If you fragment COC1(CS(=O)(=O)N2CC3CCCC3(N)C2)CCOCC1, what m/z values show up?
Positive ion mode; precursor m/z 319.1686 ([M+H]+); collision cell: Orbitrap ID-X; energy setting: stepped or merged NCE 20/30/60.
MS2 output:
41.0384 (10), 67.0538 (9), 69.0696 (26), 96.0803 (11), 97.0646 (41), 110.0961 (30), 127.1228 (27), 173.0743 (12), 223.1805 (8), 270.1158 (16), 287.1424 (100), 319.1683 (9)
